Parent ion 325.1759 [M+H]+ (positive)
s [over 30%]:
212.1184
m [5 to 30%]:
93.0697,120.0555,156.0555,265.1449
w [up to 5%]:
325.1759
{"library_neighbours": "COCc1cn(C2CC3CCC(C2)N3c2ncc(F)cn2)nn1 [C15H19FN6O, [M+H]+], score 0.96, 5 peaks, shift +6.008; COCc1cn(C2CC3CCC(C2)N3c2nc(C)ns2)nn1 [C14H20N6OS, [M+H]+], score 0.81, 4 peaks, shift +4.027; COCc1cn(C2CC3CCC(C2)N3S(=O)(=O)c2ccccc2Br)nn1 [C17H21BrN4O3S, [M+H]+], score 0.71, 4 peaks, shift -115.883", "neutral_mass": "324.1699", "formula": "C17H20N6O", "fragments": "212.1184 C13H14N3+; 156.0555 C9H6N3+; 120.0555 C6H6N3+; 93.0697 C7H9+", "rdbe": "11", "smiles": "N#Cc1cccnc1N1C2CCC1CC(n1cc(COC)nn1)C2", "instrument": "Orbitrap ID-X", "collision_energy": "NCE 20"}
